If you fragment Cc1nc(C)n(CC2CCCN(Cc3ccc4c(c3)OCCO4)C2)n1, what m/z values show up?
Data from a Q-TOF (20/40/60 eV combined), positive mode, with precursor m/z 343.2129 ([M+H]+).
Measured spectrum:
77.038:7 91.054:2 105.034:3 121.065:5 123.044:10 131.050:2 149.060:100 343.213:12
Collision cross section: 183.9
